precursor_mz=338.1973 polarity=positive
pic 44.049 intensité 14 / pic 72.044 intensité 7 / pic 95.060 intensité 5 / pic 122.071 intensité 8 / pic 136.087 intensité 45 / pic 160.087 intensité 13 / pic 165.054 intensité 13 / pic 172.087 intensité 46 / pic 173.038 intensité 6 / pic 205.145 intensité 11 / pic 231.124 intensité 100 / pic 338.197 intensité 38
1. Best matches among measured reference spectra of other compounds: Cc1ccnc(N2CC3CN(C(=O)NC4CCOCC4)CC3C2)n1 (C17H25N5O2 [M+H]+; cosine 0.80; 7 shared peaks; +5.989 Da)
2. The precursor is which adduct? [M+H]+
3. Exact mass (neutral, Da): 337.1903
4. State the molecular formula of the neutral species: C19H23N5O
5. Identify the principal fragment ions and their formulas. 231.124 C12H15N4O+, 205.145 C11H17N4+, 172.087 C10H10N3+, 160.087 C9H10N3+, 136.087 C7H10N3+, 122.071 C6H8N3+, 72.044 C3H6NO+, 44.049 C2H6N+
6. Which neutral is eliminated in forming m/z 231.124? C7H9N
7. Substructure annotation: urea; benzene ring; pyrrolidine; pyrimidine
8. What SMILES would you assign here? C12CN(C(=O)Nc3ccccc3C)CC1CN(c1nccc(C)n1)C2
9. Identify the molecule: N-(2-methylphenyl)-5-(4-methylpyrimidin-2-yl)-octahydropyrrolo[3,4-c]pyrrole-2-carboxamide
10. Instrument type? Orbitrap ID-X
11. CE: NCE 20/30/60 merged
